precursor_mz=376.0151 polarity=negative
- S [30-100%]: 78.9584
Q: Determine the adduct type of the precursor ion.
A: [M-H]-
Q: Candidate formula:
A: C17H13ClNO5P
Q: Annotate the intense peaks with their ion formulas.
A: 78.9584 O3P-
Q: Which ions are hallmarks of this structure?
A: 78.9584 = metaphosphate
Q: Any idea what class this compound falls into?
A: Benzenoids > Naphthalenes > Naphthalenecarboxylic acids and derivatives
Q: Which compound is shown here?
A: Naphthol AS-E phosphate
Q: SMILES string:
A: O=C(Nc1ccc(Cl)cc1)c1cc2ccccc2cc1OP(=O)(O)O
Q: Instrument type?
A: Orbitrap ID-X
Q: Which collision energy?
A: NCE 30
